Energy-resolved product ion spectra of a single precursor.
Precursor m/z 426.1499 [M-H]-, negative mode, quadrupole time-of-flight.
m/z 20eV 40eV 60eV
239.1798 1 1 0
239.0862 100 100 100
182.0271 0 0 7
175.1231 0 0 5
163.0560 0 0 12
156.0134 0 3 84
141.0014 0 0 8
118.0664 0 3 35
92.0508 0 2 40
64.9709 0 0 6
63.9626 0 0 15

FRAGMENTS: 239.0862 C11H15N2O2S-; 156.0134 C6H6NO2S-; 118.0664 C8H8N-; 92.0508 C6H6N-; 63.9626 O2S-
FORMULA: C22H25N3O4S
NAME: N-[1-(1-benzyl-2,5-dioxopyrrolidin-3-yl)piperidin-4-yl]benzenesulfonamide
SMILES: O=C1CC(N2CCC(NS(=O)(=O)c3ccccc3)CC2)C(=O)N1Cc1ccccc1
